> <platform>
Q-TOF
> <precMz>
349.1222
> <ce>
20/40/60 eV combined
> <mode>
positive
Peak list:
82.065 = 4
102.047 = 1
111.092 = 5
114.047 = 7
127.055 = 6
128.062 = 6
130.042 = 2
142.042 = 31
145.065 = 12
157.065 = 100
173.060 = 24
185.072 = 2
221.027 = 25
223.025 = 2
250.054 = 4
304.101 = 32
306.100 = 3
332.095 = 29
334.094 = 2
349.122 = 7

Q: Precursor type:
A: [M+H]+
Q: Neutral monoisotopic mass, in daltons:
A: 348.1144
Q: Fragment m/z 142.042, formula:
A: C10H6O+
Q: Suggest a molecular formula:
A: C17H20N2O4S
Q: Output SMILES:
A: COc1ccc2cc(S(=O)(=O)N3CCC(C(N)=O)CC3)ccc2c1
